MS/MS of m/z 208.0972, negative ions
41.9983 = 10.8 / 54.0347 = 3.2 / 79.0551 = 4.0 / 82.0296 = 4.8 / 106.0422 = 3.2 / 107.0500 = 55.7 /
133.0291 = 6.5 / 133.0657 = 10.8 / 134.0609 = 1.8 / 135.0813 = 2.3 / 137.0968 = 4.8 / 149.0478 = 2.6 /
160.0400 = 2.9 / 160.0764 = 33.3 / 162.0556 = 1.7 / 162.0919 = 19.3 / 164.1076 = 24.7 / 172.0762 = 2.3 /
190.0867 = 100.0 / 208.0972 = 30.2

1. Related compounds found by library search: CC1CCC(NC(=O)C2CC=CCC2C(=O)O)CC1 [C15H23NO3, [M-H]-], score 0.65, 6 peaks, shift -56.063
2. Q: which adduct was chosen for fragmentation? [M-H]-
3. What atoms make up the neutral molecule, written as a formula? C11H15NO3
4. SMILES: O=C(O)C1CC=CCC1C(=O)NC1CC1
5. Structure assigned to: 6-(cyclopropylcarbamoyl)cyclohex-3-ene-1-carboxylic Acid
6. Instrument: Orbitrap ID-X, MSn scans merged into one pseudo-MS2
7. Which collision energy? NCE 20/30/40/60 merged
